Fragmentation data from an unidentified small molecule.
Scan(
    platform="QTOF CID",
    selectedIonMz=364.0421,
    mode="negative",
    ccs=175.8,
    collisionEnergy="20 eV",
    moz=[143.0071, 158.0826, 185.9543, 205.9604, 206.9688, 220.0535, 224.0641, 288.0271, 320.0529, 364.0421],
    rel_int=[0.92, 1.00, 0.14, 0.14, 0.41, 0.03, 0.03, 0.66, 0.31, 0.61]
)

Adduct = [M-H]-
Neutral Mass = 365.0500
Precursor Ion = C14H16ClFNO5S-
Fragments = 320.0529 C13H16ClFNO3S-; 288.0271 C12H12ClFNO2S-; 206.9688 C7H5ClFO2S-; 185.9543 C7H3ClO2S-; 158.0826 C7H12NO3-; 143.0071 C7H5ClF-
Neutral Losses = CO2 (carbon dioxide) to 320.0529
Formula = C14H17ClFNO5S
Rdbe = 6
Groups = carboxylic acid, methoxy, sulfonamide, benzene ring, pyrrolidine, aryl fluoride, aryl chloride
Smiles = COCC1(C(=O)O)CCCN1S(=O)(=O)Cc1c(F)cccc1Cl
